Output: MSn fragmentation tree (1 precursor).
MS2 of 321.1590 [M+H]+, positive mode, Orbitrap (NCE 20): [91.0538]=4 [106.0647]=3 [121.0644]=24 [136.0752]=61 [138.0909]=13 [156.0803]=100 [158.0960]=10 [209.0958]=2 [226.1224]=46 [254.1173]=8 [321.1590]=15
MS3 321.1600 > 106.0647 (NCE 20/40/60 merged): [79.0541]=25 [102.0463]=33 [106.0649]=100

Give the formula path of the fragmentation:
C20H21N2O2+ -(C13H13NO2)-> C7H8N+
Elemental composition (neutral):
C20H20N2O2
Please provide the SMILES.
C(CNC(=O)C(c1ccccc1)n1cccc1)c1ccc(O)cc1
